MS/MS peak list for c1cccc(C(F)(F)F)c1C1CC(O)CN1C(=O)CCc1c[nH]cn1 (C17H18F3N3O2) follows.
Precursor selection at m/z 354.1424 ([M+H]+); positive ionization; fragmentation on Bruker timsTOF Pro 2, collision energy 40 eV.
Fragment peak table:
(81.045, 50),(95.061, 27),(123.056, 100),(147.062, 5),(174.072, 15),(194.079, 25),(214.084, 6) [C11H11F3N+],(232.095, 15) [C11H13F3NO+]
